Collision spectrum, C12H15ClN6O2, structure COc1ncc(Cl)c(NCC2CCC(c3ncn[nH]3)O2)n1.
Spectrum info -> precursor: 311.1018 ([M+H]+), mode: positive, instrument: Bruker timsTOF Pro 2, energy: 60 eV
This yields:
184.0277 56
170.0125 40
162.0669 27
160.0273 35
146.0119 40
143.0013 100
134.0716 34
128.9856 61
122.0721 37
110.0718 37
108.0564 79
92.0498 28
84.0562 99
83.0493 35
81.0455 28
80.0500 31
Ion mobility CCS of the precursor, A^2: 166.4
